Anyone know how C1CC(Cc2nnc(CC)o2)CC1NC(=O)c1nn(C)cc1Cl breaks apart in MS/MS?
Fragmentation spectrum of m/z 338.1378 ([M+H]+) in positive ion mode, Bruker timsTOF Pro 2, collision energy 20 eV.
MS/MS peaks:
338.1393:100 = C15H21ClN5O2+
320.1270:3 = C15H19ClN5O+
213.0552:7
179.1186:100 = C10H15N2O+
160.0276:6 = C5H7ClN3O+
143.0014:9 = C5H4ClN2O+
113.0717:2 = C5H9N2O+
CCS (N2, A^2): 178.4
